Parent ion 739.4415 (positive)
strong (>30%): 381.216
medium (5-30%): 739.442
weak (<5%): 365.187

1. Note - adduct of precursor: [2M+Na]+
2. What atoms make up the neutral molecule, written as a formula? C21H30N2O3
3. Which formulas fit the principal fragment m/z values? 381.216 C21H30N2NaO3+
4. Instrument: Bruker timsTOF Pro 2
5. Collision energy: 20 eV
6. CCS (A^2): 270.6
